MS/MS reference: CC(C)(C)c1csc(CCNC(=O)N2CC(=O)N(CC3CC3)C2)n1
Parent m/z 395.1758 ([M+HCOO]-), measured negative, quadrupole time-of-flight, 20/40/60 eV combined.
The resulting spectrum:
strong (>30%): 349.170 [C17H25N4O2S-] 154.069 [C8H12NS-]
medium (5-30%): 139.087 [C7H11N2O-] 97.000 [C4H3NS-]
weak (<5%): 182.093 [C8H12N3O2-]
CCS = 202.1
